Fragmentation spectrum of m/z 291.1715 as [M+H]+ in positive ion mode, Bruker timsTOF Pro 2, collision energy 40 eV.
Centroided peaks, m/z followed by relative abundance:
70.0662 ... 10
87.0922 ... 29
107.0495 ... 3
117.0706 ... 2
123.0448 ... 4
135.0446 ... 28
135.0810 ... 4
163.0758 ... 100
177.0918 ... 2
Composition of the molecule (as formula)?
C16H22N2O3
From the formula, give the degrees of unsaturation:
7
Write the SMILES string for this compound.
C1CC(N)CN1C(=O)CCc1ccc2c(c1)OCCCO2
Which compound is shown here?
1-(3-aminopyrrolidin-1-yl)-3-(3,4-dihydro-2H-1,5-benzodioxepin-7-yl)propan-1-one
